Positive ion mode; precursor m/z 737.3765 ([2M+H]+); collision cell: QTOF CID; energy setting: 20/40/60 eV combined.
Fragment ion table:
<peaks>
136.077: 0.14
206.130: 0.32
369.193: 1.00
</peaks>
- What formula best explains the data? C20H24N4O3
- Structural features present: lactam, methoxy, tertiary amine, benzene ring, pyrimidine
- Any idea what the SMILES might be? CCn1cnc2c(c1=O)CCN(C1CCN(c3ccccc3OC)C1=O)C2
